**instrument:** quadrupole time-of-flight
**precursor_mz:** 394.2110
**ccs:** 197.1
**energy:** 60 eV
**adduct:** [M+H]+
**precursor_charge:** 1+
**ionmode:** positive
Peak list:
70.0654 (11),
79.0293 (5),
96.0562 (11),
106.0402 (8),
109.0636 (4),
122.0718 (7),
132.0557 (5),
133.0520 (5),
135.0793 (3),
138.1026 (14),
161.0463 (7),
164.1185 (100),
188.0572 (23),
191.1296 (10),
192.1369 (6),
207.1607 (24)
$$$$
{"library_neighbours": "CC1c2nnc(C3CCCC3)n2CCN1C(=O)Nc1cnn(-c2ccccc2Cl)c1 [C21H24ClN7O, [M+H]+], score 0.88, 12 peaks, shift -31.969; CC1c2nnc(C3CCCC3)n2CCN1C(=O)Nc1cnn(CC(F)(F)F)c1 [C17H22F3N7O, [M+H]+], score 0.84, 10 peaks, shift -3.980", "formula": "C19H23N9O", "fragments": "207.1607 C11H19N4+; 188.0572 C8H6N5O+; 164.1185 C9H14N3+; 138.1026 C7H12N3+; 70.0654 C4H8N+", "rdbe": "13", "smiles": "CC1c2nnc(C3CCCC3)n2CCN1C(=O)Nc1cnn(-c2ncccn2)c1"}
